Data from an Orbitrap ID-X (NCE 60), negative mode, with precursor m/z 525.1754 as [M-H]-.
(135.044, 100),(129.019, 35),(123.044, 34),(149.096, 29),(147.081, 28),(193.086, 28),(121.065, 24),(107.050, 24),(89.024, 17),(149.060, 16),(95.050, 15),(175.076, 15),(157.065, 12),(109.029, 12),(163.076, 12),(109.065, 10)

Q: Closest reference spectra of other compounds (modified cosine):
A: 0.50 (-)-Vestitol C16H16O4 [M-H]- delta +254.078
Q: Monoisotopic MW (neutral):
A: 526.1839
Q: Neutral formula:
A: C28H30O10
Q: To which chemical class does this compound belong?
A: Lipids and lipid-like molecules / Steroids and steroid derivatives
Q: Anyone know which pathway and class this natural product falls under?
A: Terpenoids; Steroids
Q: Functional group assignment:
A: lactone, ketone, alcohol, epoxide
Q: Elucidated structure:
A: CC12CC3OC(=O)C1COC14OC5(C2C1=O)C(O)(CCC1C4CC2OC24CC=CC(=O)C14C)C(=O)OC35C
Q: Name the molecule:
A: Physalin F
Q: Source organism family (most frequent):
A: Solanaceae
